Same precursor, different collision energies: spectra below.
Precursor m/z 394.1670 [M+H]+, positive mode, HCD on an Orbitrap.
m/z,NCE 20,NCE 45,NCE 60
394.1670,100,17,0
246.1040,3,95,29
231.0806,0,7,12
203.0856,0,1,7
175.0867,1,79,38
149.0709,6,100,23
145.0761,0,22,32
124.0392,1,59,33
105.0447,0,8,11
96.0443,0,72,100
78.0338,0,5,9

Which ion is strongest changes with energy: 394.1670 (C21H21FN5O2+) at the low end, 96.0443 (C5H6NO+) at the high end.
- Which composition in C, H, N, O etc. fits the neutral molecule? C21H20FN5O2
- 2D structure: COc1ccc(-c2ncnc(N3CCN(C(=O)c4ccccn4)CC3)c2F)cc1
